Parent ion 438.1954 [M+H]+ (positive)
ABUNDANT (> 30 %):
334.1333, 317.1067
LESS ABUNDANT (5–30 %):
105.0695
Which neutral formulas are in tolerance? C23H27N5O2S (-1.0 ppm), C12H32FN7O5S2 (-2.1 ppm), C23H24F5N3 (-2.1 ppm), C16H32N5O5PS (+4.5 ppm); 76 CHNOPSFCl formulas within 5 ppm. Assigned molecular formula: C23H27N5O2S. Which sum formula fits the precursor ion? C23H28N5O2S+. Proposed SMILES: CC(NC(=O)Cn1nc(C(=O)N2CCN(C)CC2)cc1-c1cccs1)c1ccccc1. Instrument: Orbitrap ID-X. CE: NCE 30%.
